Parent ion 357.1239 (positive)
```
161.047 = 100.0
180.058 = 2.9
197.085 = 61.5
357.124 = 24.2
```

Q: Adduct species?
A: [M+H]+
Q: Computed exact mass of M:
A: 356.1152
Q: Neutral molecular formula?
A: C17H17ClN6O
Q: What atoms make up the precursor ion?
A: C17H18ClN6O+
Q: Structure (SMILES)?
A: O=C(Nc1nc2ccccn2n1)NC1CCN(c2cccc(Cl)c2)C1
Q: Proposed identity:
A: 3-[1-(3-chlorophenyl)pyrrolidin-3-yl]-1-{[1,2,4]triazolo[1,5-a]pyridin-2-yl}urea
Q: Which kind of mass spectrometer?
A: Bruker timsTOF Pro 2
Q: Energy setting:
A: 20 eV
Q: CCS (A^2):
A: 187.6
